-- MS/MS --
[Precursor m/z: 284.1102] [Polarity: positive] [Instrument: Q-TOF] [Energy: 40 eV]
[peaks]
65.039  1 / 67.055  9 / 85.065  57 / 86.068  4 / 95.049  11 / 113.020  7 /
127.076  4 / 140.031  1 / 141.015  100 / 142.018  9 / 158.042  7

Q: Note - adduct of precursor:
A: [M+H]+
Q: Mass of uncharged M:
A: 283.1020
Q: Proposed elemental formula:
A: C14H15F2NO3
Q: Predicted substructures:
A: ester; amide; methoxy; benzene ring; aryl fluoride
Q: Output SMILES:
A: COC(=O)CC(NC(=O)c1ccc(F)cc1F)C1CC1
Q: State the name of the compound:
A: methyl 3-cyclopropyl-3-[(2,4-difluorophenyl)formamido]propanoate
